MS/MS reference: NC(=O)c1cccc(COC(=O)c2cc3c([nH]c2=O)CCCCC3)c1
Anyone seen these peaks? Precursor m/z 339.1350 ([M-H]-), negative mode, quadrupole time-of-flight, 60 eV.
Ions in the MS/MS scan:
108.045:83[C6H6NO-] 120.046:46[C7H6NO-] 132.045:40[C8H6NO-] 134.061:90[C8H8NO-] 144.046:36[C9H6NO-] 160.077:194[C10H10NO-] 162.092:999[C10H12NO-] 206.082:22[C11H12NO3-]
